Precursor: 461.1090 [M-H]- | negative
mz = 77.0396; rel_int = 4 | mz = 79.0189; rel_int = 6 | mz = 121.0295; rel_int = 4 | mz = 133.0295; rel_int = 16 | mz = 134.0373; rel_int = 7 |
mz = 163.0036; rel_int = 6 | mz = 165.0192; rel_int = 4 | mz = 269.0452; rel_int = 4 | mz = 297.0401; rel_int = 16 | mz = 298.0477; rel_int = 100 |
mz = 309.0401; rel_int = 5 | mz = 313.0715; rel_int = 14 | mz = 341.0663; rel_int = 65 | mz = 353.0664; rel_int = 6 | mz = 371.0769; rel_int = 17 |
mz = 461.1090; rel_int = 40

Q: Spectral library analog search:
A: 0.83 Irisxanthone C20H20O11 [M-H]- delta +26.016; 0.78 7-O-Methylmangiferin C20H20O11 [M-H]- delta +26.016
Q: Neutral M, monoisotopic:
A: 462.1162
Q: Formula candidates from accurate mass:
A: C22H22O11 (+0.1 ppm), C17H19FN10OS2 (-1.3 ppm), C14H25F6N2O4PS (-3.0 ppm); 187 CHNOPSFCl formulas within 5 ppm
Q: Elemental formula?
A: C22H22O11
Q: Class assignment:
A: Flavonoids
Q: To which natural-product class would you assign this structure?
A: Shikimates and Phenylpropanoids; Flavonoids
Q: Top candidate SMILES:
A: COc1cc(-c2cc(=O)c3c(O)c(C4OC(CO)C(O)C(O)C4O)c(O)cc3o2)ccc1O
Q: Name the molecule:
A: Isoscoparin
Q: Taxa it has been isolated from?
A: Isatis tinctoria, Gentiana sino-ornata, Gentiana orbicularis and others
Q: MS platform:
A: Orbitrap ID-X, MSn scans merged into one pseudo-MS2
Q: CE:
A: NCE 20/40/45/60 merged
